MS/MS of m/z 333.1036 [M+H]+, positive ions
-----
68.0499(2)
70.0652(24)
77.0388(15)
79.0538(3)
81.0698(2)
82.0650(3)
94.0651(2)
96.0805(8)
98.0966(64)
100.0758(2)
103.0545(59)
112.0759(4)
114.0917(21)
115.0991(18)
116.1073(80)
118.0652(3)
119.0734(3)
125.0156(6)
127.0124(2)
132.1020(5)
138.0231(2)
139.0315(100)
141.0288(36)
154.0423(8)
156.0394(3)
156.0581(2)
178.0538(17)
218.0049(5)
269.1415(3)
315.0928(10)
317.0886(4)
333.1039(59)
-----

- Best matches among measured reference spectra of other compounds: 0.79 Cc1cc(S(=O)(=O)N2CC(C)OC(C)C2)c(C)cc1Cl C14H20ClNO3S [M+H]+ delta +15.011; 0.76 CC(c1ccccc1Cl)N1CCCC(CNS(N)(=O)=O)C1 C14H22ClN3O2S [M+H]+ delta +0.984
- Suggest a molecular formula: C14H21ClN2O3S
- Elemental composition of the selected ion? C14H22ClN2O3S+
- Hallmark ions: 77.0388 = phenyl
- What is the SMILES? CC1CN(S(=O)(=O)NCCc2cccc(Cl)c2)CC(C)O1
- Instrument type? Bruker timsTOF Pro 2
- Collision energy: 20/40/60 eV combined
- Collision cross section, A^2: 164.5
